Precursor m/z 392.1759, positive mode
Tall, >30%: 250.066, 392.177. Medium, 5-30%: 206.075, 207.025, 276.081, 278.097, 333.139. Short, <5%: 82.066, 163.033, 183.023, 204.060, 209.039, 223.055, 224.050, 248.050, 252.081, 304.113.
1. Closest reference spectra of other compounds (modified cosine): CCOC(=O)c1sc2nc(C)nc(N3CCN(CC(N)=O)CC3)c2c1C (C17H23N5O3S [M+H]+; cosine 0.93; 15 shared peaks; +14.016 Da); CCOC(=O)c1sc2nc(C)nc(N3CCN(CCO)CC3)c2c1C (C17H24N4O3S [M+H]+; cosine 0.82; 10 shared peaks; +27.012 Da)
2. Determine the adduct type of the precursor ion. [M+H]+
3. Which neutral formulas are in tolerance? C18H25N5O3S (+2.1 ppm), C17H29NO7S (+5.5 ppm), C15H21N9O4 (-7.7 ppm); 98 CHNOPSFCl formulas within 10 ppm
4. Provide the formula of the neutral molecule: C18H25N5O3S
5. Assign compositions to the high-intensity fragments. 333.139 C16H21N4O2S+; 304.113 C15H18N3O2S+; 278.097 C13H16N3O2S+; 276.081 C13H14N3O2S+; 252.081 C11H14N3O2S+; 250.066 C11H12N3O2S+; 206.075 C10H12N3S+; 163.033 C8H7N2S+
6. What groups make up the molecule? ester, amide, tertiary amine, piperazine, thiophene, pyrimidine
7. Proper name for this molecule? ethyl 2,5-dimethyl-4-{4-[(methylcarbamoyl)methyl]piperazin-1-yl}thieno[2,3-d]pyrimidine-6-carboxylate
8. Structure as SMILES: CCOC(=O)c1sc2nc(C)nc(N3CCN(CC(=O)NC)CC3)c2c1C
9. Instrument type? Bruker timsTOF Pro 2
10. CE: 20/40/60 eV combined
11. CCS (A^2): 196.7
